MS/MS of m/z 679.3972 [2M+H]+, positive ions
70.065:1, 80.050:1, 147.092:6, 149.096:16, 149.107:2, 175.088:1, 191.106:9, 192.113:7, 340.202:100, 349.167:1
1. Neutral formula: C20H25N3O2
2. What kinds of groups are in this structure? methoxy, urea, benzene ring, pyridine, pyrrolidine
3. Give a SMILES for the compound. COc1ccc(C)cc1C(C)NC(=O)N1CCCC1c1ccncc1
4. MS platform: Bruker timsTOF Pro 2
5. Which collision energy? 20/40/60 eV combined
6. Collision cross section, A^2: 268.4
